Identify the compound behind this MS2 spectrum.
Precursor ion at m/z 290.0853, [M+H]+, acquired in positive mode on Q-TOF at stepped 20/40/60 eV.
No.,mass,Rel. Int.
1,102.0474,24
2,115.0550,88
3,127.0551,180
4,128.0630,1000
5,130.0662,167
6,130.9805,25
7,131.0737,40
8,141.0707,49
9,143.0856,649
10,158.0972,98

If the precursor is [M+H]+, then M = 290.0853 - 1.0073 = 289.0780 Da.
Formula: C15H15NO3S, +2.6 ppm, RDBE 9 (one of 36 candidates at 10 ppm).
Key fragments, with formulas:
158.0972 C11H12N+, loss of C4H4O3S
143.0856 C11H11+, loss of C4H5NO3S
141.0707 C11H9+, loss of C4H7NO3S
130.0662 C9H8N+, loss of C6H8O3S
128.0630 C10H8+, loss of C5H8NO3S
127.0551 C10H7+, loss of C5H9NO3S
115.0550 C9H7+, loss of C6H9NO3S
Substructure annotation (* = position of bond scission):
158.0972 *N1Cc2ccccc2C2(CC2)C1
143.0856 *Cc1ccccc1C1(C*)CC1
141.0707 *Cc1ccccc1C1(C*)CC1
115.0550 *c1ccccc1C1(*)CC1
This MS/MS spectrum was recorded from O=S(=O)(c1ccco1)N1Cc2ccccc2C2(CC2)C1, which has the formula C15H15NO3S.
